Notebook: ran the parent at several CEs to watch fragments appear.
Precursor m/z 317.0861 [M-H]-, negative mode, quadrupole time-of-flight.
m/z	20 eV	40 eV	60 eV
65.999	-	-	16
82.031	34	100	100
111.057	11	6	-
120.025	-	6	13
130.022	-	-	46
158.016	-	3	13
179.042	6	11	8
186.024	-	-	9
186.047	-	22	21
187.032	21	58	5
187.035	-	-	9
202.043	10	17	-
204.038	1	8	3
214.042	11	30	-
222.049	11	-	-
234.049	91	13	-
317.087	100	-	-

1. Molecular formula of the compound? C15H12F2N4O2
2. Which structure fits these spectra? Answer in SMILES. Fc1cccc(F)c1-c1n[nH]cc1C(=O)NCc1cc(C)on1
